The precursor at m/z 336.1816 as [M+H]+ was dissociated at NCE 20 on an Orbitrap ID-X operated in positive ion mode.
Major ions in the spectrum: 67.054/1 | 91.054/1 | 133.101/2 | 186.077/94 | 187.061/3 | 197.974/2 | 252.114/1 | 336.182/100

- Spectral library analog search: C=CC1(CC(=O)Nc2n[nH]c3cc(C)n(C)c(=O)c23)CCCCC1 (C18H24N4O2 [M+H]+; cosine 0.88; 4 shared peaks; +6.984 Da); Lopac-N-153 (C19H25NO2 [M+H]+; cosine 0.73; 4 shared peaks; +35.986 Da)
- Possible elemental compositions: C19H21N5O (-0.9 ppm), C11H23ClFN9 (-1.7 ppm), C13H26ClF4N3 (-2.4 ppm), C16H30FNOS2 (-2.9 ppm), C14H21F4N5 (+3.0 ppm); 12 CHNOPSFCl formulas within 5 ppm
- Formula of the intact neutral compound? C19H21N5O
- What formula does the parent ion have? C19H22N5O+
- Exercise: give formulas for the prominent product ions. 186.077 C9H8N5+
- The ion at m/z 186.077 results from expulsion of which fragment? C10H14O
- Inferred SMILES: c1cnc(-n2cccn2)c(-c2noc(C3CC3C3CCCCC3)n2)c1
